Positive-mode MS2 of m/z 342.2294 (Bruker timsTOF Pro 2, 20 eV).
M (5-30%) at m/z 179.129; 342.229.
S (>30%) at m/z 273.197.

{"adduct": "[M+H]+", "neutral_mass": "341.2216", "formula": "C19H27N5O", "fragments": "273.197 C17H25N2O+; 179.129 C9H15N4+", "rdbe": "9", "name": "N-[2-(propan-2-yl)phenyl]-2-{4-[(1H-1,2,3-triazol-1-yl)methyl]piperidin-1-yl}acetamide", "smiles": "CC(C)c1ccccc1NC(=O)CN1CCC(Cn2ccnn2)CC1"}
